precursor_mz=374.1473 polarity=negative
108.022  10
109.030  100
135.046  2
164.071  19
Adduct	[M+HCOO]-
Formula	C16H19N5O3
Smiles	O=C(NCc1nnc2n1CCC2)NCC1COc2ccccc2O1
Instrument	Bruker timsTOF Pro 2
Collision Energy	40 eV
Ccs	192.3
